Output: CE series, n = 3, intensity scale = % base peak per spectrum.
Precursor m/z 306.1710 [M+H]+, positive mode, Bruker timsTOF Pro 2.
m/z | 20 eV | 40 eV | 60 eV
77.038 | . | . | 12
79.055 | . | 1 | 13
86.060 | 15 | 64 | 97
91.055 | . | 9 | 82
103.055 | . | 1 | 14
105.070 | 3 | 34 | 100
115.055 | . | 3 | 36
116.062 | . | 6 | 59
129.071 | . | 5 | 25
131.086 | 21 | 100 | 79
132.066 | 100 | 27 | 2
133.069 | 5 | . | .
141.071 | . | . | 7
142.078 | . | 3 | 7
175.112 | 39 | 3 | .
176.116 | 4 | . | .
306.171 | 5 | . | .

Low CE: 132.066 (C5H10NO3+) most intense. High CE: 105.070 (C8H9+) most intense.
Fragments	175.112 C12H15O+; 132.066 C5H10NO3+; 131.086 C10H11+; 129.071 C10H9+; 116.062 C9H8+; 115.055 C9H7+; 105.070 C8H9+; 103.055 C8H7+
Formula	C17H23NO4
Smiles	Cc1ccc(CCCCC(=O)N2CCOCC2C(=O)O)cc1
